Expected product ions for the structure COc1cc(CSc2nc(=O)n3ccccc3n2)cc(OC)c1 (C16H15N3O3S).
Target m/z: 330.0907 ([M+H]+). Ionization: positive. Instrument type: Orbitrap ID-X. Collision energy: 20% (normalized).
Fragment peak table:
{151.0752, 999} {236.0377, 97} {287.0850, 136} {330.0903, 272}
